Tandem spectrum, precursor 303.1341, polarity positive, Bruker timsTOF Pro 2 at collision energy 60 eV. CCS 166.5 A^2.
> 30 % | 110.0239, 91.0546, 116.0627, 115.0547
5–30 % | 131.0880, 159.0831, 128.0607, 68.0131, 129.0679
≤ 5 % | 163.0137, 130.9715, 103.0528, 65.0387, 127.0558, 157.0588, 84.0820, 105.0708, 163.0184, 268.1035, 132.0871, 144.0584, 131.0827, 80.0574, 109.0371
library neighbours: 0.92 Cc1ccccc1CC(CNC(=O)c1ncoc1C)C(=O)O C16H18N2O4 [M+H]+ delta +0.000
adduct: [M+H]+
neutral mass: 302.1267
candidate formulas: C16H18N2O4 (+0.6 ppm), C17H14N6 (-3.9 ppm), C17H19FN2S (+5.0 ppm), C10H20F2N2O6 (-7.0 ppm), C10H23ClN2O6 (+7.8 ppm); 41 CHNOPSFCl formulas within 10 ppm
formula: C16H18N2O4
smiles: Cc1cccc(CC(CNC(=O)c2ncoc2C)C(=O)O)c1
name: 3-[(5-methyl-1,3-oxazol-4-yl)formamido]-2-[(3-methylphenyl)methyl]propanoic acid
